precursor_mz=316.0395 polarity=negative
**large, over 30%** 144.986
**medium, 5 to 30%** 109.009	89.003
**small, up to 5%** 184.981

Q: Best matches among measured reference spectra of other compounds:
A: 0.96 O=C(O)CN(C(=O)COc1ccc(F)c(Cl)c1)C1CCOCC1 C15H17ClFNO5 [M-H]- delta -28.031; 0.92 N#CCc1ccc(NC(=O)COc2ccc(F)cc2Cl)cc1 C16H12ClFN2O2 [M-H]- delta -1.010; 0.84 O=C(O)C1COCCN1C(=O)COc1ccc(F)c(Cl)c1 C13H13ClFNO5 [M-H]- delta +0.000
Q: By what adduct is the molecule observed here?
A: [M-H]-
Q: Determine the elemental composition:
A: C13H13ClFNO5
Q: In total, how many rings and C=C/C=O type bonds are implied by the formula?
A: 7
Q: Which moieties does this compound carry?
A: carboxylic acid; amide; benzene ring; morpholine; aryl fluoride; aryl chloride
Q: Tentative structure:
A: O=C(O)C1COCCN1C(=O)COc1ccc(F)cc1Cl
Q: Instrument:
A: Bruker timsTOF Pro 2
Q: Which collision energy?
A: 60 eV
Q: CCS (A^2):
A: 168.6
